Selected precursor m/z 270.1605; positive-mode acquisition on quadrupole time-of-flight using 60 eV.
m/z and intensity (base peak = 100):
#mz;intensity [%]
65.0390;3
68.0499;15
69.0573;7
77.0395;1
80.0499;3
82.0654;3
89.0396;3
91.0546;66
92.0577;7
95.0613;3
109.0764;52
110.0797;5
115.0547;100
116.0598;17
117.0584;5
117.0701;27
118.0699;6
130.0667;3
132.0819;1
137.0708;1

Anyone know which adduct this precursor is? [M+H]+. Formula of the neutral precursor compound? C16H19N3O. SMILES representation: Cc1n[nH]c(C)c1CC(=O)N1Cc2ccccc2C1C.
